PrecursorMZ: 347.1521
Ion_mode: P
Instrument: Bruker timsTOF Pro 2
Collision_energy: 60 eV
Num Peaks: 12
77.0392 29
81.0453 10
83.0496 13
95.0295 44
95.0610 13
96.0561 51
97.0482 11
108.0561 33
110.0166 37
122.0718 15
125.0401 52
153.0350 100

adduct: [M+H]+
formula: C17H19FN4O3
rdbe: 10
smiles: C1COCC(Nc2ccncn2)C1NC(=O)c1cccc(OC)c1F
